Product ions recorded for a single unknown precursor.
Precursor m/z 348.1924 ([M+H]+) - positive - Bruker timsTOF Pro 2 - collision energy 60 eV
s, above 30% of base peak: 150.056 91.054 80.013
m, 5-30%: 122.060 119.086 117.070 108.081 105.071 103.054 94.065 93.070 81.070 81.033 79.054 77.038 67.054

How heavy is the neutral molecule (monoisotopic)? 347.1845
Can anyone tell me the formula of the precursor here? C18H26N3O4+
Assign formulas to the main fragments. 150.056 C8H8NO2+, 94.065 C6H8N+, 91.054 C7H7+, 80.013 C4H2NO+, 77.038 C6H5+
Interpret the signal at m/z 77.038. C6H5+
Lost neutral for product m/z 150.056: C10H18N2O2
Elemental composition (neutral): C18H25N3O4
Groups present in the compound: amide; piperidine
Top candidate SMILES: NC(=O)C1CCC(C2CCN(C(=O)c3onc4c3CCCC4)CC2)O1
